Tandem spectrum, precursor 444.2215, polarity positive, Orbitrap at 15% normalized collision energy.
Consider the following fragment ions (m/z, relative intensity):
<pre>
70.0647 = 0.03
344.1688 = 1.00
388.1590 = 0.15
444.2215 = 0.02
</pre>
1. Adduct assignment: [M+H]+
2. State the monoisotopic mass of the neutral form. 443.2144
3. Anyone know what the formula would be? C20H28F3N5O3
4. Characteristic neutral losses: C4H8 (butene) to 388.1590, C5H8O2 (a Boc group, as isobutene + CO2) to 344.1688
5. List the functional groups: amide; carbamate; piperazine; pyrrolidine; pyrimidine; trifluoromethyl
6. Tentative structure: Cc1nc(N2CCN(C(=O)C3CCCN3C(=O)OC(C)(C)C)CC2)cc(C(F)(F)F)n1
